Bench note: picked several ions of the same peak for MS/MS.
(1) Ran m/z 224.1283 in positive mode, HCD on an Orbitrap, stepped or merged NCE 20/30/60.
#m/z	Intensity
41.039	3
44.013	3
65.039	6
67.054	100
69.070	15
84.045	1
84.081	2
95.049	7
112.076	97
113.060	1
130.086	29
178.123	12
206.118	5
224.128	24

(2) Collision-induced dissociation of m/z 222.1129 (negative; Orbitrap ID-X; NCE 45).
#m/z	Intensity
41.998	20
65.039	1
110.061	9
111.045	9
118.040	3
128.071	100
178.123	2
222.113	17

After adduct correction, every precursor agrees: 223.1210 from 224.1283 as [M+H]+, 223.1202 from 222.1129 as [M-H]-.
Question: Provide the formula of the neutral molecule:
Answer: C12H17NO3
Question: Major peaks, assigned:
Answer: from the [M+H]+ precursor, 178.123 C11H16NO+; 130.086 C6H12NO2+; 112.076 C6H10NO+; 69.070 C5H9+; 67.054 C5H7+
Question: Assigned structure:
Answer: C1(NC(=O)C2CC=CC2)CCC(C(=O)O)C1
